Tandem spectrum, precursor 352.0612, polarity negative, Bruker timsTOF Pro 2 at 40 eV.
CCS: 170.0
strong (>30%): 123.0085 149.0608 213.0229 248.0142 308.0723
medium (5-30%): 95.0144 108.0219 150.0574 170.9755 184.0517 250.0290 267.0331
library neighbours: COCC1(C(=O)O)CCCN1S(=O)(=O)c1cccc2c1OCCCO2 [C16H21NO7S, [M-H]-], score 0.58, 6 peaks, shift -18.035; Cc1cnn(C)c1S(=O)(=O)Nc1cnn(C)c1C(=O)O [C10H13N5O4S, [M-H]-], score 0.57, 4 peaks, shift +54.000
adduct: [M-H]-
formula: C14H15N3O6S
neutral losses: CO2 (carbon dioxide) to 308.0723
smiles: Cn1ncc(NS(=O)(=O)c2cccc3c2OCCCO3)c1C(=O)O
